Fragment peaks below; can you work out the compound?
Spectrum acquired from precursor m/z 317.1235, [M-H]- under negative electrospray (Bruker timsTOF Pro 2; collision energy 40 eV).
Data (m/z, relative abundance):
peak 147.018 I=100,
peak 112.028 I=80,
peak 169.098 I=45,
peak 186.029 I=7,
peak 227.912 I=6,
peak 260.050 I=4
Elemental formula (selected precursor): C13H16F3N4O2-
Product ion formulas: 186.029 C7H3F3N3-, 169.098 C8H13N2O2-, 147.018 C5H2F3N2-, 112.028 C4H4N2O2-
Going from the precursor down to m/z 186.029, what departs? C6H13NO2
Best-fit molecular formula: C13H17F3N4O2
Proposed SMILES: CNC(=O)C(CC(C)C)NC(=O)c1cnc(C(F)(F)F)nc1
